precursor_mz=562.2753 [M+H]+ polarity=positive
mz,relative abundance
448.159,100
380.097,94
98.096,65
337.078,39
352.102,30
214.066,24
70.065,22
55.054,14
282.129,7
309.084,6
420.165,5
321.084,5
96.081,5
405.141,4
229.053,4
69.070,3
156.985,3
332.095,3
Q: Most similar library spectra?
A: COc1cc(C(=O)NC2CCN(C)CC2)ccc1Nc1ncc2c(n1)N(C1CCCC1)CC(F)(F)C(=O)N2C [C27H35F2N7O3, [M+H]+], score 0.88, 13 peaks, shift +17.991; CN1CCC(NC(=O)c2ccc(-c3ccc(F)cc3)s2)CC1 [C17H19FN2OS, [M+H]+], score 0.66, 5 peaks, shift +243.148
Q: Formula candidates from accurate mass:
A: C27H34F3N7O3 (+0.9 ppm), C26H45Cl2N5O2S (+1.6 ppm), C23H42F3N3O7S (-2.7 ppm), C22H49ClN5O3PS2 (-4.1 ppm); 154 CHNOPSFCl formulas within 5 ppm
Q: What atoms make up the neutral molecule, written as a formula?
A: C27H34F3N7O3
Q: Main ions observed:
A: 448.159 C21H21F3N5O3+, 380.097 C16H13F3N5O3+, 352.102 C15H13F3N5O2+, 214.066 C13H9FNO+, 98.096 C6H12N+
Q: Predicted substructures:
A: amide; lactam; methoxy; tertiary amine; aniline nitrogen; benzene ring; piperidine
Q: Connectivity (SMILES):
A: COc1cc(C(=O)NC2CCN(C)CC2)c(F)cc1Nc1ncc2c(n1)N(C1CCCC1)CC(F)(F)C(=O)N2C
Q: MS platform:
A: Orbitrap ID-X
Q: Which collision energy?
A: NCE 60
